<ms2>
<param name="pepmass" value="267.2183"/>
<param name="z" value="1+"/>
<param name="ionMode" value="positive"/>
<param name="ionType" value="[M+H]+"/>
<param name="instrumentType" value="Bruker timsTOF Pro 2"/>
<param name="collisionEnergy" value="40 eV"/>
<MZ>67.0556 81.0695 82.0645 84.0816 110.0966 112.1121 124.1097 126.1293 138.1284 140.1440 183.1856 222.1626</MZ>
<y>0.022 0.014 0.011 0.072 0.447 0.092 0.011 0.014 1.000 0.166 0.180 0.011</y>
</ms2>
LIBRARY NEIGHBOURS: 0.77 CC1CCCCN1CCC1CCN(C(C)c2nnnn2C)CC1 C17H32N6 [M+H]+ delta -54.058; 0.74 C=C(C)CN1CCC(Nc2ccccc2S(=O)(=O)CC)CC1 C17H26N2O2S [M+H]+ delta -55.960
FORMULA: C14H26N4O
FRAGMENTS: 183.1856 C11H23N2+; 140.1440 C9H18N+; 138.1284 C9H16N+; 112.1121 C7H14N+; 110.0966 C7H12N+; 84.0816 C5H10N+
SMILES: Cc1nnc(C(C)N2CCC(CCN(C)C)CC2)o1
